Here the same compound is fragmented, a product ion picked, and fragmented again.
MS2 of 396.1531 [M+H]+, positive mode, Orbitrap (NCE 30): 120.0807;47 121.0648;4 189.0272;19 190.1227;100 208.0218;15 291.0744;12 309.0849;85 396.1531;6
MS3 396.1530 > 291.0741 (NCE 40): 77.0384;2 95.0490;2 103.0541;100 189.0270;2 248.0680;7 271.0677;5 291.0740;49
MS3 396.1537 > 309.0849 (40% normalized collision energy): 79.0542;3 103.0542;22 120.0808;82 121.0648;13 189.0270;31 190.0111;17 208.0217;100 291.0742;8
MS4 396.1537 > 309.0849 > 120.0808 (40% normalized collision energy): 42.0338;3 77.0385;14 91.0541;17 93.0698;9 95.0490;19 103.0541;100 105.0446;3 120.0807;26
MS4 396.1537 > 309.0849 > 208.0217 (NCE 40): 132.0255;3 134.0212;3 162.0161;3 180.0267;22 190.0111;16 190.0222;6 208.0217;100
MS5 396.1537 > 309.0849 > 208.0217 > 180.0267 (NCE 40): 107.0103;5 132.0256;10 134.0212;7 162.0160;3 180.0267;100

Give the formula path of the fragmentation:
C19H21F3N3O3+ -(C4H11NO2)-> C15H10F3N2O+
C19H21F3N3O3+ -(C4H9NO)-> C15H12F3N2O2+ -(C7H2F3NO2)-> C8H10N+
Formula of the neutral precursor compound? C19H20F3N3O3
Which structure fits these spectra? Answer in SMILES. O=C(NC(CN1CCOCC1)c1ccccc1)c1cc(C(F)(F)F)c[nH]c1=O
